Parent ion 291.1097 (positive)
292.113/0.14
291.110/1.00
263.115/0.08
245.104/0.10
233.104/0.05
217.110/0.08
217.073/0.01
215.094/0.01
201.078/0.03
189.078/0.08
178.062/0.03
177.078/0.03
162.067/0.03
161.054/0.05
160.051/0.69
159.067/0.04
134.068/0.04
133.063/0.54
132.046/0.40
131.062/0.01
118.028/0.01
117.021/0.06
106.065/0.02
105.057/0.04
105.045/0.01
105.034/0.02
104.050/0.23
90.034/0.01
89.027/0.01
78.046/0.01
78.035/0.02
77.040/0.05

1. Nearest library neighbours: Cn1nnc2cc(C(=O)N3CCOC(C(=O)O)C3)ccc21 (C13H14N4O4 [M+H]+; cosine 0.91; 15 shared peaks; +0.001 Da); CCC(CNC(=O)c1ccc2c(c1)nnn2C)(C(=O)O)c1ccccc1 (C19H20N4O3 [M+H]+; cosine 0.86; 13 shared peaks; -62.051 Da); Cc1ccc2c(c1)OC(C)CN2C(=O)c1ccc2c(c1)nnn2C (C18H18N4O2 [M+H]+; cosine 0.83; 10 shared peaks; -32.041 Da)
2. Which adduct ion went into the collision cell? [M+H]+
3. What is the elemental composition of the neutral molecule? C13H14N4O4
4. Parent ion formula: C13H15N4O4+
5. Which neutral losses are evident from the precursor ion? CO (carbon monoxide) to 263.115; CH2O2 (formic acid (or H2O + CO)) to 245.104
6. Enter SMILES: Cn1nnc2cc(C(=O)NC3CCOC3C(=O)O)ccc21
7. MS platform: Bruker timsTOF Pro 2
8. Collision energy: stepped 20/40/60 eV
9. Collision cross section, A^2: 169.4
